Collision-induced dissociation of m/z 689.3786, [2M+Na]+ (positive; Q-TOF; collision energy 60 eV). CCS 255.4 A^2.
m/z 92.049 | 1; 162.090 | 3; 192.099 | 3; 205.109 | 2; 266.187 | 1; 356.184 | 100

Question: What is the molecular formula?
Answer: C19H27NO4
Question: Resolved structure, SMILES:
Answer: CCc1ccccc1OCC(=O)N1CCCC1C1COCCC1O
Question: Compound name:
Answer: 2-(2-ethylphenoxy)-1-[2-(4-hydroxyoxan-3-yl)pyrrolidin-1-yl]ethan-1-one
